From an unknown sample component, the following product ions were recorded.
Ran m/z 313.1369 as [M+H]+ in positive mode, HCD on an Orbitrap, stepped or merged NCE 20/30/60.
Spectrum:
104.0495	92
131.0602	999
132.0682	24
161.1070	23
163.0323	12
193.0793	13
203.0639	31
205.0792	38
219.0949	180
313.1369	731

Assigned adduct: [M+H]+. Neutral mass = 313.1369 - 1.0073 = 312.1296 Da.
Mass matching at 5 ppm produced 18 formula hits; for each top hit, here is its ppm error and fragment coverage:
C18H20N2OS 0.0 ppm, 100%
C10H16N8O4 +0.6 ppm, 100%
C11H17FN8S +4.9 ppm, 100%
Both C18H20N2OS and C10H16N8O4 account for the product ions equally. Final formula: C18H20N2OS (0.0 ppm, RDBE 10).
Sub-formulas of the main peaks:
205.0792 C11H13N2S+, loss of C7H8O
203.0639 C11H11N2S+, loss of C7H10O
131.0602 C8H7N2+, loss of C10H14OS
Which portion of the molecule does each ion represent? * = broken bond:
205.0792 *CCCSCc1nc2ccccc2[nH]1
203.0639 *CCCSCc1nc2ccccc2[nH]1
131.0602 *Cc1nc2ccccc2[nH]1
The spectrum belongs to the C18H20N2OS compound c1(OCCCSCc2nc3ccccc3[nH]2)cccc(C)c1.
